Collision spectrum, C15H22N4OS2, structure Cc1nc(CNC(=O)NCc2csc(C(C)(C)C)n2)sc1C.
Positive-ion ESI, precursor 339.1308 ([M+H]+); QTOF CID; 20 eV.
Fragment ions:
**tall** 126.0375 [C6H8NS+], 143.0642 [C6H11N2S+], 154.0690 [C8H12NS+], 169.0435 [C7H9N2OS+], 171.0957 [C8H15N2S+], 197.0747 [C9H13N2OS+], 339.1307 [C15H23N4OS2+]
Ion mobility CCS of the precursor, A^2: 181.1
